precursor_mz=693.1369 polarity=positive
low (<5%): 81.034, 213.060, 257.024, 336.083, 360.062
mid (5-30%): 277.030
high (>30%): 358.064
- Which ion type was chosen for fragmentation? [2M+Na]+
- Exact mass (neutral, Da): 335.0740
- Which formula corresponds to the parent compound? C15H14FN3O3S
- SMILES: Cn1cnc(S(=O)(=O)N(Cc2ccco2)c2ccccc2F)c1
- Instrument: Bruker timsTOF Pro 2
- CE: 40 eV
- Collision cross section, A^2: 243.6
